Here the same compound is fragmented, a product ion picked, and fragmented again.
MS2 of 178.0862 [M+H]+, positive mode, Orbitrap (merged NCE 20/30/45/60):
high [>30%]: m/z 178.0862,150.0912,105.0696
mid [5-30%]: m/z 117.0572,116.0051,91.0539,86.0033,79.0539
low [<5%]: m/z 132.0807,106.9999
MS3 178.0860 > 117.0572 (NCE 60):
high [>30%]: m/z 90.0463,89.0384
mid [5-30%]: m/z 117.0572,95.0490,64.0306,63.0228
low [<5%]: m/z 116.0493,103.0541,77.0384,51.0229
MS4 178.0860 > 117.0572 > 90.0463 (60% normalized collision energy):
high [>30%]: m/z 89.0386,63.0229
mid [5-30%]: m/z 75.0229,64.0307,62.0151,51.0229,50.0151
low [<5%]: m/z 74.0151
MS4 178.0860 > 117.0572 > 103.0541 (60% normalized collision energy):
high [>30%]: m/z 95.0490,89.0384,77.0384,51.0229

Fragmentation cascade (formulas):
C10H12NO2+ -(C2H5O2)-> C8H7N+ -(CHN)-> C7H6+
C10H12NO2+ -(C2H5O2)-> C8H7N+ -(N)-> C8H7+
{"formula": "C10H11NO2", "smiles": "O=C(O)c1cc2c(cn1)CCCC2"}
